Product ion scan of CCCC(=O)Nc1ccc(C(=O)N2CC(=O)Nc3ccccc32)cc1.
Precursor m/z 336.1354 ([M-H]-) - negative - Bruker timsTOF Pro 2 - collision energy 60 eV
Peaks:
dominant (> 30 %): 117.046. intermediate (5–30 %): 102.035	118.030	120.045	145.041	147.056	161.085. minor (≤ 5 %): 91.043	92.051	132.033	133.041.
CCS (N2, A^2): 187.5
